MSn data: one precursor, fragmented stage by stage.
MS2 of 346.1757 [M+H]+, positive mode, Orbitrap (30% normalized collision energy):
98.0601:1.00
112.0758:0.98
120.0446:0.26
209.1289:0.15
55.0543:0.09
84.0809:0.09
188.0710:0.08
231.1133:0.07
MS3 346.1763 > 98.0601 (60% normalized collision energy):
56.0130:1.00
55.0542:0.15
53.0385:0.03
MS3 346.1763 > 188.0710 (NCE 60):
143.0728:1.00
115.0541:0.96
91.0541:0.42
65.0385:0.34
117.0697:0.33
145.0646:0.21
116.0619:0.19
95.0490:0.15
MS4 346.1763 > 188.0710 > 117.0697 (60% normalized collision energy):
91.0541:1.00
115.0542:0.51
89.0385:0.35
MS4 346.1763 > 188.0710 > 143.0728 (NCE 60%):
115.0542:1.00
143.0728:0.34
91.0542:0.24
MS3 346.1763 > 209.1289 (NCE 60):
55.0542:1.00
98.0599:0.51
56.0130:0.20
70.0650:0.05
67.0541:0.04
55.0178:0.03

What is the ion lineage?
C18H24N3O4+ -(C13H16N2O3)-> C5H8NO+
C18H24N3O4+ -(C7H14N2O2)-> C11H10NO2+ -(CHO2)-> C10H9N+
C18H24N3O4+ -(C7H7NO2)-> C11H17N2O2+
{"formula": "C18H23N3O4", "smiles": "O=C(O)c1ccc(NC(=O)C2CCN(C(=O)N3CCCC3)CC2)cc1"}
